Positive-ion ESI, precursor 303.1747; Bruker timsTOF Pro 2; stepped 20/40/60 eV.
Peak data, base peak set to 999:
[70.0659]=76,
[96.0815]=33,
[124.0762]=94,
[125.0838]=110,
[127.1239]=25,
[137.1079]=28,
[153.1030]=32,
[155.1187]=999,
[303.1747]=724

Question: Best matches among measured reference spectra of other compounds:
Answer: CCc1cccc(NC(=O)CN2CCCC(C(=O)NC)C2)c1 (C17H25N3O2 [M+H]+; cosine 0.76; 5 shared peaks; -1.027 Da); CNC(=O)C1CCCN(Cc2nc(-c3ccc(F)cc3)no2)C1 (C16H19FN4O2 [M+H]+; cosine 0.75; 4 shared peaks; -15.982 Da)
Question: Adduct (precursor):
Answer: [M+H]+
Question: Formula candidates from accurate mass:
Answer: C14H23F5O (+1.7 ppm), C14H26N2O3S (+3.3 ppm), C11H24F2N2O5 (+6.9 ppm), C9H24F2N6OS (-8.6 ppm); 20 CHNOPSFCl formulas within 10 ppm
Question: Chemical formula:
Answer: C14H26N2O3S
Question: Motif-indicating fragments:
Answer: 70.0659 = pyrrolinium (proline/pyrrolidine immonium)
Question: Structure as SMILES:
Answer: C=CCN1CCC(N(C)S(=O)(=O)CCC(C)(C)C)C1=O
